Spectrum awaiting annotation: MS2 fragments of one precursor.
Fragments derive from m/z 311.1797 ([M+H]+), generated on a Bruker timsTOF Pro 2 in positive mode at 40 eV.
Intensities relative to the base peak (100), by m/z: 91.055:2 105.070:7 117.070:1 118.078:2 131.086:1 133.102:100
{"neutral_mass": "310.1715", "fragments": "133.102 C10H13+, 105.070 C8H9+", "diagnostic_ions": "91.055 = benzyl/tropylium", "formula": "C16H26N2O2S", "groups": "tertiary amine, sulfonamide, benzene ring, pyrrolidine", "smiles": "CCNS(=O)(=O)C1CCN(Cc2cc(C)c(C)cc2C)C1", "name": "N-ethyl-1-[(2,4,5-trimethylphenyl)methyl]pyrrolidine-3-sulfonamide"}
